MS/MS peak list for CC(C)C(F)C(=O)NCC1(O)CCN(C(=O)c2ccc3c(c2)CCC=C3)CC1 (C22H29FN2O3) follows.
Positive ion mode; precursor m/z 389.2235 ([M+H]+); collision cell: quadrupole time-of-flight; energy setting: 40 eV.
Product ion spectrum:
+++ [> 30 %]	157.065 [C11H9O+]
++ [5–30 %]	129.070 [C10H9+],128.062 [C10H8+]
+ [≤ 5 %]	186.129 [C10H17FNO+],127.054 [C10H7+]
